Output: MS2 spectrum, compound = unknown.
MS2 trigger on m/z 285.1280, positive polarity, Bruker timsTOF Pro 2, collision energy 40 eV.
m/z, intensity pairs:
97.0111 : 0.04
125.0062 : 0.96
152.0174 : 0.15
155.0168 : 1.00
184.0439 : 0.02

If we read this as [M+H]+, the neutral should be 285.1280 - 1.0073 = 284.1207 Da.
Formula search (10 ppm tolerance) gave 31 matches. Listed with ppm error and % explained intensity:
C11H14F2N6O +3.5 ppm, 47%
C13H20N2O3S +4.4 ppm, 100%
C14H13FN6 +7.6 ppm, 47%
Assigning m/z 125.0062 as C6H5OS+ works for C13H20N2O3S; the same peak has no subformula in C14H13FN6.
The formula C13H20N2O3S best accounts for the observed fragments, at +4.4 ppm and RDBE 5.
How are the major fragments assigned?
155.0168 C7H7O2S+, loss of C6H14N2O
152.0174 C7H6NOS+, loss of C6H15NO2
125.0062 C6H5OS+, loss of C7H16N2O2
97.0111 C5H5S+, loss of C8H16N2O3
Which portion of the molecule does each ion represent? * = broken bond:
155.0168 *Cc1ccsc1C(=O)OC
125.0062 *Cc1ccsc1C(*)=O
97.0111 *Cc1ccsc1*
Output: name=methyl 3-{[tert-butyl(carbamoylmethyl)amino]methyl}thiophene-2-carboxylate; formula=C13H20N2O3S; smiles=COC(=O)c1sccc1CN(CC(N)=O)C(C)(C)C
